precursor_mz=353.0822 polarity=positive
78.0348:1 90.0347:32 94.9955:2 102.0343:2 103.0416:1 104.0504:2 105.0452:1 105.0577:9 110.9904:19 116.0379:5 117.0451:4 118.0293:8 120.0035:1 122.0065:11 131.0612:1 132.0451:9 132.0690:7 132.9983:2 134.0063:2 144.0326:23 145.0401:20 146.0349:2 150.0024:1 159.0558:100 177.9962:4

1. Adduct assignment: [M+H]+
2. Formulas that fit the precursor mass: C16H12N6O2S (+1.9 ppm), C15H14ClFN4O3 (+3.1 ppm), C8H16F4N6OS2 (-3.9 ppm), C12H17F5O4S (-5.2 ppm); 136 CHNOPSFCl formulas within 10 ppm
3. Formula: C16H12N6O2S
4. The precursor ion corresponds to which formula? C16H13N6O2S+
5. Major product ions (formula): 177.9962 C8H4NO2S+; 159.0558 C9H7N2O+; 122.0065 C6H4NS+; 118.0293 C7H4NO+; 90.0347 C6H4N+
6. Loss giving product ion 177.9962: C8H9N5
7. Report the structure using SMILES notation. Cn1nnnc1-c1cccc(NC(=O)c2cc(-c3cccs3)on2)c1
8. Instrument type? Bruker timsTOF Pro 2
9. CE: 60 eV
10. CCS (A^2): 189.5
